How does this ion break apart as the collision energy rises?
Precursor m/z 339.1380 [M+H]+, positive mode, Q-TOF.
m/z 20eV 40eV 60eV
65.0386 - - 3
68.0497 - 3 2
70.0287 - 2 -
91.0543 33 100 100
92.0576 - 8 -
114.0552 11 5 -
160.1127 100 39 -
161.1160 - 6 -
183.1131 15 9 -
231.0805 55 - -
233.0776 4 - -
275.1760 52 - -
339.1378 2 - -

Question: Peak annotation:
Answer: 231.0805 C9H15N2O3S+, 183.1131 C9H15N2O2+, 114.0552 C5H8NO2+, 91.0543 C7H7+
Question: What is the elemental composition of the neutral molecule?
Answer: C16H22N2O4S
Question: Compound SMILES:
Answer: O=C(C1CCCN1S(=O)(=O)Cc1ccccc1)N1CCOCC1
